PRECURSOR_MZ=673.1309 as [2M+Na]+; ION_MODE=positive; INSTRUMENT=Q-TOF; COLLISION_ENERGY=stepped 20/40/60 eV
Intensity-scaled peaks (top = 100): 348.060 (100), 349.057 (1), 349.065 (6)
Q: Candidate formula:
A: C14H13F2N3O2S
